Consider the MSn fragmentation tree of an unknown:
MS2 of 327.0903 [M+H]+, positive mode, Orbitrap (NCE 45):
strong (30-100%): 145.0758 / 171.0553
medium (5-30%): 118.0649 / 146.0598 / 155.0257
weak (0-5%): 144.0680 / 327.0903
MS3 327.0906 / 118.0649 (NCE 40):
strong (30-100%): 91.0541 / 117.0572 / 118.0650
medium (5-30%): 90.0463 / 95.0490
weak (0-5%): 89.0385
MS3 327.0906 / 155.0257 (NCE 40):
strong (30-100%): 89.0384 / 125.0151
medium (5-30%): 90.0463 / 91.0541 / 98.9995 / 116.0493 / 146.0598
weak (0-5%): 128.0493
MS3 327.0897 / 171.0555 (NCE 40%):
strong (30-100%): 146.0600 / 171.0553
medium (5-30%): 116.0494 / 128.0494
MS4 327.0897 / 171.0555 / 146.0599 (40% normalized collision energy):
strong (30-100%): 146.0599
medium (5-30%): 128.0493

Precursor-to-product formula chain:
C18H16ClN2O2+, minus C10H8ClNO2 gives C8H8N+
C18H16ClN2O2+, minus C10H8N2O gives C8H8ClO+
C18H16ClN2O2+, minus C8H9ClO gives C10H7N2O+
1. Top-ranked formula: C18H15ClN2O2
2. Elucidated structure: COc1ccc(Cl)cc1CC(=O)Nc1cncc2ccccc12
